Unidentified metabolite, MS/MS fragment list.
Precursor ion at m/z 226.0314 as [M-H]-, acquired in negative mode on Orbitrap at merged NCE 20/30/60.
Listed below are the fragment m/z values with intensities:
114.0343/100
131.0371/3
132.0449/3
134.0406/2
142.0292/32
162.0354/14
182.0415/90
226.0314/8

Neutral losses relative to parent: CO2 (carbon dioxide) to 182.0415. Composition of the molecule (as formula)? C10H7F2NO3. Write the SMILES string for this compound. O=C(O)c1cc2c(OC(F)F)cccc2[nH]1.
